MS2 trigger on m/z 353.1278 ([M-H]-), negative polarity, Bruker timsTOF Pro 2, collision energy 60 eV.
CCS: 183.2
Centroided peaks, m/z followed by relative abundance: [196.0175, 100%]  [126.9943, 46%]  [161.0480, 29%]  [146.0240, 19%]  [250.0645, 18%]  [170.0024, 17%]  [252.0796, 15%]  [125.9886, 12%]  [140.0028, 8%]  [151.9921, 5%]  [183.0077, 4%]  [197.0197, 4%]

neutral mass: 354.1346
formula: C17H23ClN2O4
fragments: 250.0645 C13H13ClNO2-, 196.0175 C9H7ClNO2-, 170.0024 C7H5ClNO2-, 146.0240 C8H4NO2-, 126.9943 C6H4ClO-
smiles: COc1cc(Cl)ccc1C(=O)N1CCCC(N(C)CC(=O)O)CC1
name: 2-{[1-(4-chloro-2-methoxybenzoyl)azepan-4-yl](methyl)amino}acetic acid
